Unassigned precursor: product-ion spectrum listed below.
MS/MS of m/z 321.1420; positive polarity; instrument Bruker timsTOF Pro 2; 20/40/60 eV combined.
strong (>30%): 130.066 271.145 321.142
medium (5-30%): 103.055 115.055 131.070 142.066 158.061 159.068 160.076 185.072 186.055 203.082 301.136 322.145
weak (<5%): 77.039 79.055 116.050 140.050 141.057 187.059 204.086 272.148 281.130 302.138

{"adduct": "[M+H]+", "fragments": "271.145 C16H19N2O2+, 186.055 C11H8NO2+, 130.066 C6H9FNO+", "formula": "C17H18F2N2O2", "groups": "amide, benzene ring, pyridine", "smiles": "Cc1c(C(=O)NCC2C(C)(C)C2(F)F)c2ccccc2[nH]c1=O", "name": "N-[(2,2-difluoro-3,3-dimethylcyclopropyl)methyl]-3-methyl-2-oxo-1,2-dihydroquinoline-4-carboxamide"}
